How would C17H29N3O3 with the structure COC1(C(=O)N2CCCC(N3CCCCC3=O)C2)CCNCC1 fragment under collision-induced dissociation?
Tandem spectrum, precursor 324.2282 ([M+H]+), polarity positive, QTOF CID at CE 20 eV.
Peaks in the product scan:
183.150 100
195.150 49
324.229 46
292.201 5
114.092 4
Ion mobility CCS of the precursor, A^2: 173.5
